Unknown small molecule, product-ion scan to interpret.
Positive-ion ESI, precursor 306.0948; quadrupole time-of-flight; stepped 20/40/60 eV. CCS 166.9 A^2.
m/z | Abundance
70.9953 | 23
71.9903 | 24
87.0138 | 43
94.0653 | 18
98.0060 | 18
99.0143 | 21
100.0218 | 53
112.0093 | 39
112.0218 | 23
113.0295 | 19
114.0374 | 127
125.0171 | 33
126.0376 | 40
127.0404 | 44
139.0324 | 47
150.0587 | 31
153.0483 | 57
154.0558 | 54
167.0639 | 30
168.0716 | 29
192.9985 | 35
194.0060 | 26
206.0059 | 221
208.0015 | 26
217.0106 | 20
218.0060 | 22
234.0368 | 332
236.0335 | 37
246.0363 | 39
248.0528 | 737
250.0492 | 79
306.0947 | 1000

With [M+H]+ as the ion type, we get M = 306.0948 - 1.0073 = 305.0875.
Searched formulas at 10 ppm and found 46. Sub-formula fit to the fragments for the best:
C9H13F2N7OS +1.6 ppm, 75%
C11H19N3O3S2 +2.4 ppm, 87%
C12H12FN7S +5.3 ppm, 75%
C11H14ClF2N5O +6.7 ppm, 74%
Top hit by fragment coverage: C11H19N3O3S2 [+2.4 ppm, RDBE 4]
The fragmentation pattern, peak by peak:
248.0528 C8H14N3O2S2+, loss of C3H6O
234.0368 C7H12N3O2S2+, loss of C4H8O
206.0059 C5H8N3O2S2+, loss of C6H12O
154.0558 C7H10N2S+, loss of C4H10NO3S
153.0483 C7H9N2S+, loss of C4H11NO3S
Parts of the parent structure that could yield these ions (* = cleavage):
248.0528 *CN(c1nc(C)c(S(N)(=O)=O)s1)C1CC1
234.0368 *N(c1nc(C)c(S(N)(=O)=O)s1)C1CC1
206.0059 *CN(*)c1nc(C)c(S(N)(=O)=O)s1
154.0558 *c1sc(N(*)C2CC2)nc1C
Compound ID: 2-[cyclopropyl(4-hydroxybutyl)amino]-4-methyl-1,3-thiazole-5-sulfonamide; molecular formula C11H19N3O3S2; SMILES Cc1nc(N(CCCCO)C2CC2)sc1S(N)(=O)=O
